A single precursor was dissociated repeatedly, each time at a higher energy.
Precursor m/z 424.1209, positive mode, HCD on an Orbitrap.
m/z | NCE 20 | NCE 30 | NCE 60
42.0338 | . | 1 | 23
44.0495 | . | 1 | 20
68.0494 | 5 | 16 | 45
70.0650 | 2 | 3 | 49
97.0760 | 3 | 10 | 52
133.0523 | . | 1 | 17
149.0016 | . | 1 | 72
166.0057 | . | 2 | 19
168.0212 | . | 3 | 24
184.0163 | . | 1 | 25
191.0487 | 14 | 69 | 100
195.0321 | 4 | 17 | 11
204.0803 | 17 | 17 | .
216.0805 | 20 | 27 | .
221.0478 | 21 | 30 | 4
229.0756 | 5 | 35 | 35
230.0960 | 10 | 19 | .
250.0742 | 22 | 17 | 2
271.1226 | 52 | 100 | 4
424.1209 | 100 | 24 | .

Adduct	[M+H]+
Formula	C18H22ClN5O3S
Smiles	c1(CN2CC(N(C)S(=O)(=O)c3cn(C(C)C)cn3)C2)noc2ccc(Cl)cc12
